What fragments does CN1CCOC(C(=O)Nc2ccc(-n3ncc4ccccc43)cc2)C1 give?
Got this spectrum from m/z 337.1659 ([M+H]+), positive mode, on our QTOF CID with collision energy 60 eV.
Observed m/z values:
HIGH, >30% at m/z 100.0761 [C5H10NO+] / 70.0660 [C4H8N+] / 72.0817 [C4H10N+].
MID, 5-30% at m/z 193.0764 [C13H9N2+] / 181.0769 / 210.1028 [C13H12N3+] / 85.0528 / 192.0686 [C13H8N2+] / 194.0845 [C13H10N2+] / 207.0823 / 82.0661 [C5H8N+].
LOW, <5% at m/z 208.0882 [C13H10N3+] / 209.0949 / 166.0653 / 236.0833 [C14H10N3O+] / 80.0503 [C5H6N+] / 93.0579 [C6H7N+] / 191.0629 / 182.0849 [C12H10N2+] / 139.0545.
Ion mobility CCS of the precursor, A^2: 191.2
